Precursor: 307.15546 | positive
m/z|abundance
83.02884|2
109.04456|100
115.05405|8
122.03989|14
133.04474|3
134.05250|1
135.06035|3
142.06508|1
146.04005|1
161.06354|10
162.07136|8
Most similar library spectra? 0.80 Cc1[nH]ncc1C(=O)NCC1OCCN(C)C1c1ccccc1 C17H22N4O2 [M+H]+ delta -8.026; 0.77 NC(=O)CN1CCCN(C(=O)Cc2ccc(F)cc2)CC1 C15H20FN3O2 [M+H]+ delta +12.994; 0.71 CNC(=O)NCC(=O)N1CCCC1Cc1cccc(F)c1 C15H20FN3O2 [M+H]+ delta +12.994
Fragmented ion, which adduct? [M+H]+
Which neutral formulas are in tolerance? C10H20ClFN8 (-0.5 ppm), C18H26S2 (+1.9 ppm), C10H22N6O3S (+2.5 ppm), C15H19FN4O2 (-3.3 ppm); 13 CHNOPSFCl formulas within 5 ppm
Empirical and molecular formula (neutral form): C15H19FN4O2
Can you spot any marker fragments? 109.04456 = fluorobenzyl
What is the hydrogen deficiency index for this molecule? 8
Identify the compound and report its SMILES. CC(C)(C)OC(=O)NCc1cn(Cc2ccccc2F)nn1
What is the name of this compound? tert-butyl N-({1-[(2-fluorophenyl)methyl]-1H-1,2,3-triazol-4-yl}methyl)carbamate
Which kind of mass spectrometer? Orbitrap ID-X
Energy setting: NCE 60%
